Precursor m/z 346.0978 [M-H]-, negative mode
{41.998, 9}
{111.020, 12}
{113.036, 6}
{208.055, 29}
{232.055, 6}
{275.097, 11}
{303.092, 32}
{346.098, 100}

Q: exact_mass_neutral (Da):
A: 347.1052
Q: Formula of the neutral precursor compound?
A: C15H17N5O3S
Q: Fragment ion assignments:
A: 303.092 C14H15N4O2S-; 275.097 C13H15N4OS-; 232.055 C11H10N3OS-; 208.055 C9H10N3OS-; 113.036 C4H5N2O2-; 111.020 C4H3N2O2-; 41.998 CNO-
Q: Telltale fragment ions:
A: 41.998 = cyanate
Q: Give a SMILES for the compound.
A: Cc1sc2nc(CN3CCN4C(=O)NC(=O)C4C3)[nH]c(=O)c2c1C
Q: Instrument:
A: Orbitrap ID-X
Q: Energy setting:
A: NCE 20%
